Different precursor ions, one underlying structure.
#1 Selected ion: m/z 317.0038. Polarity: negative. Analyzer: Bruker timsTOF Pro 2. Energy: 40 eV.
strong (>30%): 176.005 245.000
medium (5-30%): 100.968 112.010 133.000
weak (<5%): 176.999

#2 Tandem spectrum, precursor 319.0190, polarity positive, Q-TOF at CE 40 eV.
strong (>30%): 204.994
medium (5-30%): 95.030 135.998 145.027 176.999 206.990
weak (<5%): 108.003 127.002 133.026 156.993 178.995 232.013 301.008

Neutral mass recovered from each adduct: 318.0111 from 317.0038 as [M-H]-; 318.0117 from 319.0190 as [M+H]+.
So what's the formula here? C12H9F3N2OS2. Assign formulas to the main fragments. from the [M-H]- precursor, 133.000 C7H3NS-, 112.010 C4H4N2S-, 100.968 CF3S-. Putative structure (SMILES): c1nc(NC(=O)c2ccc(SC(F)(F)F)cc2)sc1C.
